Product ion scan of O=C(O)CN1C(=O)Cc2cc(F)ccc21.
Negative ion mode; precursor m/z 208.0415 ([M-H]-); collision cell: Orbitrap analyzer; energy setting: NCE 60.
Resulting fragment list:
strong (>30%): 134.0405 149.0276
medium (5-30%): 114.0344
weak (<5%): 126.0344 164.0510
